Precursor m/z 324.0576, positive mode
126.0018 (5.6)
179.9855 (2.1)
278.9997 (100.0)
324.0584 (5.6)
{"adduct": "[M+H]+", "neutral_mass": "323.0495", "formula": "C14H14ClN3O2S", "fragments": "278.9997 C12H8ClN2O2S+; 126.0018 C5H4NOS+", "neutral_losses": "C2H7N (dimethylamine or ethylamine) to 278.9997", "rdbe": "9", "smiles": "CCNC(=O)c1cc(Cl)ccc1NC(=O)c1scnc1C", "instrument": "Bruker timsTOF Pro 2", "collision_energy": "20 eV", "ccs": "179.6"}
